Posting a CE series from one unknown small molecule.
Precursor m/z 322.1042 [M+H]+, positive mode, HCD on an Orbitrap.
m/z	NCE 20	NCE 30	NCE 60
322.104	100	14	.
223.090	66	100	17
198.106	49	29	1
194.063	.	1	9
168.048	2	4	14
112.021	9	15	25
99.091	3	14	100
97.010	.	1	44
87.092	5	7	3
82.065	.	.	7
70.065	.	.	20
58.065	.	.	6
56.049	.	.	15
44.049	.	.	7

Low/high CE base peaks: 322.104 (C15H20N3OS2+) / 99.091 (C5H11N2+).
Assign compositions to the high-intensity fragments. 223.090 C11H15N2OS+, 198.106 C9H16N3S+, 168.048 C8H10NOS+, 112.021 C5H6NS+, 99.091 C5H11N2+, 97.010 C5H5S+, 70.065 C4H8N+, 56.049 C3H6N+. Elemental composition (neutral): C15H19N3OS2. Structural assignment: O=C(Cc1cccs1)N1CCN(Cc2nc(C)cs2)CC1.
